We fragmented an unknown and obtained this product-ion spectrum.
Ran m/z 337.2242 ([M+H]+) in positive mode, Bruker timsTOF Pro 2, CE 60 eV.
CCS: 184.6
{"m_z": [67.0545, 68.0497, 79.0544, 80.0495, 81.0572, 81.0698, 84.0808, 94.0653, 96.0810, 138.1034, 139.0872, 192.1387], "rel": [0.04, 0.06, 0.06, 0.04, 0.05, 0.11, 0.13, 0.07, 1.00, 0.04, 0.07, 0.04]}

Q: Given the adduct [M+H]+, what is the neutral mass? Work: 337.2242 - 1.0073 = 336.2169 Da.
Mass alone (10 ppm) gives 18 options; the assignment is C17H28N4O3, error +2.3 ppm, RDBE 6.
Fragment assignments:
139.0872 C7H11N2O+, loss of C10H18N2O2
96.0810 C6H10N+, loss of C11H19N3O3
94.0653 C6H8N+, loss of C11H21N3O3
84.0808 C5H10N+, loss of C12H19N3O3; tetrahydropyridinium (piperidine type)
81.0698 C6H9+, loss of C11H20N4O3
79.0544 C6H7+, loss of C11H22N4O3
68.0497 C4H6N+, loss of C13H23N3O3
Here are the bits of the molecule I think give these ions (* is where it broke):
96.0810 *CN1CCCC(*)C1
94.0653 *CN1CCCC(*)C1
84.0808 *C1CCCN(*)C1
81.0698 *CC1(*)CCCC1
The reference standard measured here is N-{1-[(5-ethyl-1,2,4-oxadiazol-3-yl)methyl]piperidin-3-yl}-2-(1-hydroxycyclopentyl)acetamide, C17H28N4O3, CCc1nc(CN2CCCC(NC(=O)CC3(O)CCCC3)C2)no1.
